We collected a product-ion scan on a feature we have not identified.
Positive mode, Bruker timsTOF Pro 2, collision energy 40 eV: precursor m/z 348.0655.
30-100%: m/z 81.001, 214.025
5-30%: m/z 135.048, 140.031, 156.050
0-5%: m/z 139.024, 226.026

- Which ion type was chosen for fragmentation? [M+H]+
- Precursor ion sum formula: C13H16F2N3O2S2+
- Write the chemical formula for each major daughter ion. 214.025 C8H6F2N3S+; 135.048 C5H11O2S+; 81.001 CH5O2S+
- What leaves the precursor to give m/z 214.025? C5H10O2S
- State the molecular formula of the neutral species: C13H15F2N3O2S2
- What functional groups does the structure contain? thioether; benzene ring; aryl fluoride
- What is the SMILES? CC(CSc1n[nH]c(-c2cc(F)cc(F)c2)n1)CS(C)(=O)=O
- What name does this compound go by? 5-(3,5-difluorophenyl)-3-[(3-methanesulfonyl-2-methylpropyl)sulfanyl]-1H-1,2,4-triazole
